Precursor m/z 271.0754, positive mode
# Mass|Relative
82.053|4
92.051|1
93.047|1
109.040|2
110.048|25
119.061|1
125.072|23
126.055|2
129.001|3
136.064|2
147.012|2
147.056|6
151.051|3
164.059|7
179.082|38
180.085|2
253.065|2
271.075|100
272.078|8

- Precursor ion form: [M+H]+
- Mass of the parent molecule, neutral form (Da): 270.0674
- Formulas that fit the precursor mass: C11H14N2O4S (+2.6 ppm), C10H19ClO4S (-4.2 ppm), C9H11FN6OS (-6.6 ppm), C9H17ClFN2O2P (-7.0 ppm), C11H17ClF2OS (+9.1 ppm); 38 CHNOPSFCl formulas within 10 ppm
- Top-ranked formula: C11H14N2O4S
- Structure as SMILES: COc1ccc(NC(=O)C2CCS(=O)(=O)C2)cn1
- Instrument: Bruker timsTOF Pro 2
- Collision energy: 20/40/60 eV combined
- CCS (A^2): 159.7
